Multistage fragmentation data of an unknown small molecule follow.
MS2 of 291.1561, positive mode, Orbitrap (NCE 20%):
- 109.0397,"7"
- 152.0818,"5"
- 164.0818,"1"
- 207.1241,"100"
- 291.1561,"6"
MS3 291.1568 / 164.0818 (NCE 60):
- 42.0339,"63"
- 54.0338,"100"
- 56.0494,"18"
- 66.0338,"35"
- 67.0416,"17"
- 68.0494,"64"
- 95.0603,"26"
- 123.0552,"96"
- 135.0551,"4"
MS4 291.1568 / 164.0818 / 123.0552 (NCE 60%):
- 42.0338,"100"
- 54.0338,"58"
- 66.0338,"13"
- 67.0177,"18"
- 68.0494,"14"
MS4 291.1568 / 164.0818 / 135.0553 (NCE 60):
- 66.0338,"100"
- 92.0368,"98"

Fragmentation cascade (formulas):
C13H19N6O2+, minus C5H9N3O gives C8H10N3O+, minus C2H3N gives C6H7N2O+
C13H19N6O2+, minus C5H9N3O gives C8H10N3O+, minus CH3N gives C7H7N2O+
Identify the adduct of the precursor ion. [M+H]+. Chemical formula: C13H18N6O2. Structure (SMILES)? Cc1nc(CN2CCN(C(=O)c3ccnn3C)CC2)no1.
